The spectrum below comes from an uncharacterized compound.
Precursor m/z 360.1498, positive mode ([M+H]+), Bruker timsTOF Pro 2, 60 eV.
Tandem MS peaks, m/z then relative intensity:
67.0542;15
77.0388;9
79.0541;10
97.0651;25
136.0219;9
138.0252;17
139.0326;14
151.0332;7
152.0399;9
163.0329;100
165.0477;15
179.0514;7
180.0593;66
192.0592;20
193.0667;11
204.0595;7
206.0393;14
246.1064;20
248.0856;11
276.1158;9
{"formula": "C17H21N5O2S", "smiles": "c12nc(C)nc(NC(c3nc(C)no3)C3CCOCC3)c1c(C)cs2"}
